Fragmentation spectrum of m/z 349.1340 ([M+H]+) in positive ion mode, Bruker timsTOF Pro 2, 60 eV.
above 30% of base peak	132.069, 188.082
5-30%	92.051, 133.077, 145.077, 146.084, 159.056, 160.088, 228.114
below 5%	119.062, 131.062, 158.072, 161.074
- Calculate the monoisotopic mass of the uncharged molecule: 348.1256
- Interpret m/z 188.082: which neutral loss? C6H11NO2S
- Write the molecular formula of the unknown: C16H20N4O3S
- Sum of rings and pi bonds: 9
- Top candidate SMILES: Cc1ccc2ncc(C(=O)N3CCC(S(=O)(=O)NC4CC4)C3)n2c1
